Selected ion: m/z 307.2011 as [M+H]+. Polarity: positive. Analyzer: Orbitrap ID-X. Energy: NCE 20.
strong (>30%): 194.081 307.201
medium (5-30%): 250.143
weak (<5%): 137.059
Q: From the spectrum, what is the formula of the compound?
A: C17H26N2O3
Q: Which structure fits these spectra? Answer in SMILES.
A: C(C)(C)(C)NC(=O)COc1c(CNC2CC2)cccc1OC
